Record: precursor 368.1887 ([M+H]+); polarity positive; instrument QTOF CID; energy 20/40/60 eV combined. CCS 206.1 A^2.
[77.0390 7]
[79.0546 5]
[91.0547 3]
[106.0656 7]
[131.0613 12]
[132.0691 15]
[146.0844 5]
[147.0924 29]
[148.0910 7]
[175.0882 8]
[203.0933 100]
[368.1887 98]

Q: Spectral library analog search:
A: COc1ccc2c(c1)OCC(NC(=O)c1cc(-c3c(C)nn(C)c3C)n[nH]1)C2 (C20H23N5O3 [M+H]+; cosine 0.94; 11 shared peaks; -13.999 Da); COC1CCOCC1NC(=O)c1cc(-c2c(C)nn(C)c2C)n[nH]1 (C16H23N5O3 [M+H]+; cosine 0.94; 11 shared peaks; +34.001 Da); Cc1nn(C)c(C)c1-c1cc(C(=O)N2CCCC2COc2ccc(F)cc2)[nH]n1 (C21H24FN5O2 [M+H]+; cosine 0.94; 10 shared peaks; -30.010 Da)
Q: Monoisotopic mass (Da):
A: 367.1808
Q: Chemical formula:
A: C20H22FN5O
Q: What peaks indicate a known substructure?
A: 91.0547 = benzyl/tropylium; 77.0390 = phenyl
Q: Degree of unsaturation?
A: 12
Q: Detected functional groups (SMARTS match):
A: amide, benzene ring, pyrazole, aryl fluoride
Q: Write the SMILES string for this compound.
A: Cc1nn(C)c(C)c1-c1cc(C(=O)NC2CC(c3ccccc3F)C2)[nH]n1
